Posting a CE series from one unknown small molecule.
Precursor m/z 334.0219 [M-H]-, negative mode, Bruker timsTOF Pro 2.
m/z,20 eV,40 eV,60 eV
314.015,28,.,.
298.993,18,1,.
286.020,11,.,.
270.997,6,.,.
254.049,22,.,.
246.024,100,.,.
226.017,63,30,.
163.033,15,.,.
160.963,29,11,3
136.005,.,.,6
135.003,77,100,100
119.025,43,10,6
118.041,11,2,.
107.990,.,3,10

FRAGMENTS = 314.015 C15H9ClN3OS-, 298.993 C14H6ClN3OS-, 286.020 C14H9ClN3S-, 135.003 C6H3N2S-
FORMULA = C15H11ClFN3OS
SMILES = CC(Sc1cc(C#N)ccn1)C(=O)Nc1cc(Cl)ccc1F
